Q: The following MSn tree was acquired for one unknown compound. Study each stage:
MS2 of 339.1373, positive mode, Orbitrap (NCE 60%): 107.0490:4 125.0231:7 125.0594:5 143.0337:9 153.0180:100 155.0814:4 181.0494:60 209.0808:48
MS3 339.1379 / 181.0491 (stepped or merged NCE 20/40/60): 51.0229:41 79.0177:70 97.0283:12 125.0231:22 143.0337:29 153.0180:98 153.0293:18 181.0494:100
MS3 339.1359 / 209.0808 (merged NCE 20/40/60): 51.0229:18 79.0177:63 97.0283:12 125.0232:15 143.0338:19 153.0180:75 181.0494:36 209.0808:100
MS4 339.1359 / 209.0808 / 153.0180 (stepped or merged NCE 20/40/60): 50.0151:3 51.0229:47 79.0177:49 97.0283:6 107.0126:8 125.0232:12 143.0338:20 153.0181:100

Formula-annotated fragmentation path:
C16H23N2O4S+, minus C5H10N2S gives C11H13O4+, minus C4H8 gives C7H5O4+
1. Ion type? [M+H]+
2. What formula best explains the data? C16H22N2O4S
3. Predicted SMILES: CCOc1cc(C(=O)NC2=NCCS2)cc(OCC)c1OCC
4. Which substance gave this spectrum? N-(4,5-dihydro-1,3-thiazol-2-yl)-3,4,5-triethoxybenzamide
